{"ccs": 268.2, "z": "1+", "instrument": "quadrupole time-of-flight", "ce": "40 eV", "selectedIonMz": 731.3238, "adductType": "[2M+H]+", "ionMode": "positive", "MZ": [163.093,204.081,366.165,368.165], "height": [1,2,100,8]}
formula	C18H24FN3O2S
